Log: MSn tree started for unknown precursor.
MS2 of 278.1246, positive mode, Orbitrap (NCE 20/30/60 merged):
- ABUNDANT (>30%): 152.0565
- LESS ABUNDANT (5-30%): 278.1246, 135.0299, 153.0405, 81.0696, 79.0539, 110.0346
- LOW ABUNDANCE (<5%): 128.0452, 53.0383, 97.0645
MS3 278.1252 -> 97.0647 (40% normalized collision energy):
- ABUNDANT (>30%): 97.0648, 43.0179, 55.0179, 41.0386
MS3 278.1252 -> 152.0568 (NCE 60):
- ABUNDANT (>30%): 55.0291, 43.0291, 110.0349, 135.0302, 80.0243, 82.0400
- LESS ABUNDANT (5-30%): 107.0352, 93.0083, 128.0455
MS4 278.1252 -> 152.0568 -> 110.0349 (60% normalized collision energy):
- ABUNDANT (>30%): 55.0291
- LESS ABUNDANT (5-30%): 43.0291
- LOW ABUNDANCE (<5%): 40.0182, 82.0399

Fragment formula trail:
C12H16N5O3+ -(C6H7N5O2)-> C6H9O+
C12H16N5O3+ -(C7H10O2)-> C5H6N5O+ -(CH2N2)-> C4H4N3O+
1. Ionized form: [M+H]+
2. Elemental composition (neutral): C12H15N5O3
3. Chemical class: Nucleosides, nucleotides, and analogues > Nucleoside and nucleotide analogues
4. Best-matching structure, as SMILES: C1(n2cnc3c(=O)nc(N)[nH]c32)CC(O)C(CO)C1=C
5. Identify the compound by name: Entecavir
